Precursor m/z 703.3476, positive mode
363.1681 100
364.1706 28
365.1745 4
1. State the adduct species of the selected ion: [2M+Na]+
2. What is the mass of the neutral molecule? 340.1787
3. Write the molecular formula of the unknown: C20H24N2O3
4. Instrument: Bruker timsTOF Pro 2
5. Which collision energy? 20 eV
6. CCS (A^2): 267.6
